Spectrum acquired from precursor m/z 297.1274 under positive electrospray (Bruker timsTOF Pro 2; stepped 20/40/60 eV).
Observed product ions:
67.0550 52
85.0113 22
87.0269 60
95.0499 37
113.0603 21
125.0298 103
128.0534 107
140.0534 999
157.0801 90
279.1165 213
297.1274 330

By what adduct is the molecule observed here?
[M+H]+
Suggest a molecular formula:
C14H20N2O3S
Enter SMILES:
CCc1cnc(CCNC(=O)C2CCC(C(=O)O)C2)s1
